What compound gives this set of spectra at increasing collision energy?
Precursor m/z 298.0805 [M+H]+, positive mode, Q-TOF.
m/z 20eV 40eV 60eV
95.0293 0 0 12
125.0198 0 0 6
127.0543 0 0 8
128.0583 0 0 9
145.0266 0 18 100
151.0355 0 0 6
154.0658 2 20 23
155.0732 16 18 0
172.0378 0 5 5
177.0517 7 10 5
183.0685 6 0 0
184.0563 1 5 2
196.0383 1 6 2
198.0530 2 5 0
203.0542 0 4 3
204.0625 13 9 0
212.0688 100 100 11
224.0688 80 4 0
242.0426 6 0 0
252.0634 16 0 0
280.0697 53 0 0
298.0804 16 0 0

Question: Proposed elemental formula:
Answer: C13H10F3N3O2
Question: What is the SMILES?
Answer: O=C(O)c1nnn(-c2cccc(C(F)(F)F)c2)c1C1CC1
